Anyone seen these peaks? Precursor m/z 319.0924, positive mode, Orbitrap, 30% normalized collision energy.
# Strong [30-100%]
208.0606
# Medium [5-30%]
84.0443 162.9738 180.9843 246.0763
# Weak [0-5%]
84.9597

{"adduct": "[M+H]+", "neutral_mass": "318.0852", "precursor_ion": "C15H15N2O6+", "fragments": "246.0763 C13H12NO4+; 208.0606 C10H10NO4+; 84.0443 C4H6NO+", "formula": "C15H14N2O6", "groups": "carboxylic acid; lactam; imide; benzene ring", "smiles": "c1cc(OCC(=O)O)c2c(c1)C(=O)N(C1CCC(=O)NC1=O)C2"}
